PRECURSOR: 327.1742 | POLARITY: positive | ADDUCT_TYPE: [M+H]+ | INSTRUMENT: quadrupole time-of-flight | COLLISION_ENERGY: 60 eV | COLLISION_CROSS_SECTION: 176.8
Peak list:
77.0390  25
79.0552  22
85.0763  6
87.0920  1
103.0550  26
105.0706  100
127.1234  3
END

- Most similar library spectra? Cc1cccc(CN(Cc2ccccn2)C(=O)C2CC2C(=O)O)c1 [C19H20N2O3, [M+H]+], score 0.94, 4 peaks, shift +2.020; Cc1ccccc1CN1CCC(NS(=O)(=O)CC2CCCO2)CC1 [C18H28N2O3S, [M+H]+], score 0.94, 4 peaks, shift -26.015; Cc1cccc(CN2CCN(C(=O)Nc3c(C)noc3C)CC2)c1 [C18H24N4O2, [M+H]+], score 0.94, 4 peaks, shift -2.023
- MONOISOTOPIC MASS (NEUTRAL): 326.1664
- Assigned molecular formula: C16H26N2O3S
- Can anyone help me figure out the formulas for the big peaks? 105.0706 C8H9+, 103.0550 C8H7+, 77.0390 C6H5+
- Identify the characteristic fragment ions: 77.0390 = phenyl
- Compound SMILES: CC(C)(CO)N1CCN(S(=O)(=O)CCc2ccccc2)CC1
